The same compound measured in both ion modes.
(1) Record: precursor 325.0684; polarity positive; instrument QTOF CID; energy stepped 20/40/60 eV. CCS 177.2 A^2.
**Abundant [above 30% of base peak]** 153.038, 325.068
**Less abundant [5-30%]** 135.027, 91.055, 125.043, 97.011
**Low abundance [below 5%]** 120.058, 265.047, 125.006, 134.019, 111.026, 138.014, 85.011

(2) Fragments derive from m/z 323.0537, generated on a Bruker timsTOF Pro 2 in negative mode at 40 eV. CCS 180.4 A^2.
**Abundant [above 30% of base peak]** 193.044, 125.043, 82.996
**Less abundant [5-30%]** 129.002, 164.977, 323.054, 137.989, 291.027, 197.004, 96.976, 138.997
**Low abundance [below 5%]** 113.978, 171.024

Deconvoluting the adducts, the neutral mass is 324.0611 from 325.0684 as [M+H]+; 324.0610 from 323.0537 as [M-H]-.
1. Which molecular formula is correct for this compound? C14H16N2O3S2
2. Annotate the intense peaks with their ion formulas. from the [M-H]- precursor, 291.027 C13H11N2O2S2-, 164.977 C6HN2O2S-, 137.989 C5H2N2OS-, 125.043 C7H9S-, 82.996 C4H3S-
3. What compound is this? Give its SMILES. c1csc(C(=O)Nc2nc(CC(=O)OC)cs2)c1C(C)C
4. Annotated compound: methyl 2-{2-[3-(propan-2-yl)thiophene-2-amido]-1,3-thiazol-4-yl}acetate
